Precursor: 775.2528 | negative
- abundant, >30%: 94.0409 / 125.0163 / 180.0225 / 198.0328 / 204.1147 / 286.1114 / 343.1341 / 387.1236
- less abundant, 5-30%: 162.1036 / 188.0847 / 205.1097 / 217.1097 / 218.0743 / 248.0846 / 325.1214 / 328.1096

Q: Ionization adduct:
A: [2M-H]-
Q: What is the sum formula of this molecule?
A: C19H21ClN4O3
Q: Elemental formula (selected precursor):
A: C38H41Cl2N8O6-
Q: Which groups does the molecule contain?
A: carboxylic acid, amide, benzene ring, piperidine, aryl chloride
Q: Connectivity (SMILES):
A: O=C(O)CN(Cc1ccc(Cl)cc1)C(=O)C1CCN(c2cnccn2)CC1
Q: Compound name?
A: 2-{N-[(4-chlorophenyl)methyl]-1-[1-(pyrazin-2-yl)piperidin-4-yl]formamido}acetic acid
Q: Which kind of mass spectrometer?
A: Bruker timsTOF Pro 2
Q: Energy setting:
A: 60 eV
Q: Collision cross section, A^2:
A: 281.1
